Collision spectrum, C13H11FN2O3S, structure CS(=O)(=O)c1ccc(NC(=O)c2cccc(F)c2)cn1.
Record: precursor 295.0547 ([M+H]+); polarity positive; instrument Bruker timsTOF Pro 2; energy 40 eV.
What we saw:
75.023  2 <C6H3+>, 94.029  4, 95.029  34 <C6H4F+>, 122.041  6 <C7H5FN+>, 123.024  100 <C7H4FO+>, 133.045  6, 140.050  4, 160.056  18,
167.061  3, 174.022  3, 187.067  6 <C11H8FN2+>, 215.062  24 <C12H8FN2O+>, 295.055  2 <C13H12FN2O3S+>
